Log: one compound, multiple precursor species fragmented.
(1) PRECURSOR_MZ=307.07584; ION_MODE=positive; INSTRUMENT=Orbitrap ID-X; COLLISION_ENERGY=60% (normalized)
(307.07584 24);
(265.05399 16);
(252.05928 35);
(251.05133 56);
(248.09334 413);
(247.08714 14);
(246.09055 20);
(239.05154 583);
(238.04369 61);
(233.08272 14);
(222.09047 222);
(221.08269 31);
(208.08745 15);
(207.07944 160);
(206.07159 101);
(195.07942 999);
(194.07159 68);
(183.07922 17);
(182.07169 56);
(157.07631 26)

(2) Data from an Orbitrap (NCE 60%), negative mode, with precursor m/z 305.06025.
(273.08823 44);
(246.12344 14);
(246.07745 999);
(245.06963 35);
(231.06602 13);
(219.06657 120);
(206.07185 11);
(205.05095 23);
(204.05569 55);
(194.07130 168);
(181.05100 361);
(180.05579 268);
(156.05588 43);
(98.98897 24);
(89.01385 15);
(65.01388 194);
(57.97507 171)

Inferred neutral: 306.0686 from 307.07584 as [M+H]+, 306.0675 from 305.06025 as [M-H]-
Question: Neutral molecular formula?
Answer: C15H10N6S
Question: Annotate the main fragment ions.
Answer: from the [M+H]+ precursor, 239.05154 C13H9N3S+, 238.04369 C13H8N3S+, 207.07944 C13H9N3+, 206.07159 C13H8N3+, 194.07159 C12H8N3+
Question: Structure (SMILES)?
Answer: Cc1cc(Sc2ncn[nH]2)n2c(nc3ccccc32)c1C#N
